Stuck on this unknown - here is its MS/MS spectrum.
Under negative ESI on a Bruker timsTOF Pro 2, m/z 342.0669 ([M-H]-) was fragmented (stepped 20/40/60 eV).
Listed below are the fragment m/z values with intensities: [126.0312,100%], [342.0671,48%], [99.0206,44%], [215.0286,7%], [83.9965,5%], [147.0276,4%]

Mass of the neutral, [M-H]- basis: 342.0669 + 1.0073 = 343.0742 Da
93 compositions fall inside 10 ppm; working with C15H13N5O3S (+0.8 ppm; RDBE 12).
Working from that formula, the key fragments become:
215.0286 C11H7N2OS-, loss of C4H5N3O2
126.0312 C4H4N3O2-, loss of C11H8N2OS
Which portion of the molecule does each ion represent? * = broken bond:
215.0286 *C(=O)Nc1nc(Cc2ccccc2)cs1
126.0312 *c1c([N+](=O)[O-])cnn1C
Which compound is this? N-(4-benzyl-1,3-thiazol-2-yl)-1-methyl-4-nitro-1H-pyrazole-5-carboxamide, C15H13N5O3S, SMILES Cn1ncc([N+](=O)[O-])c1C(=O)Nc1nc(Cc2ccccc2)cs1.
